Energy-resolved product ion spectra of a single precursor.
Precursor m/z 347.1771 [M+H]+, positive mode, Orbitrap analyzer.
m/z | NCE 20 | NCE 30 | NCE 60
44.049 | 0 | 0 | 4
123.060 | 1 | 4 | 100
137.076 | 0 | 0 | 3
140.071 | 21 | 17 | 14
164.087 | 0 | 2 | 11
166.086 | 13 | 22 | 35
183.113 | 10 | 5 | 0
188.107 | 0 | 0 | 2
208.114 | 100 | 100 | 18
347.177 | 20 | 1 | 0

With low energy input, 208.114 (C12H15FNO+) is the prominent product ion; with high energy input, 123.060 (C8H8F+) is.
Best-fit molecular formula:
C19H23FN2O3
Candidate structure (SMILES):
COc1cc(C)n(CCNC(=O)CCc2ccc(F)c(C)c2)c(=O)c1
